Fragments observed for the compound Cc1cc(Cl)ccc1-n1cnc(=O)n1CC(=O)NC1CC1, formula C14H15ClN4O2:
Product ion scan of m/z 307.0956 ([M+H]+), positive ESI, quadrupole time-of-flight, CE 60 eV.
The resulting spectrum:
{179.0369, 8}; {167.0372, 12}; {152.0270, 13};
{143.0602, 6}; {131.0607, 8}; {125.0157, 37};
{117.0577, 100}; {116.0499, 8}; {90.0465, 12};
{89.0389, 15}; {78.0343, 8}; {71.0244, 6}
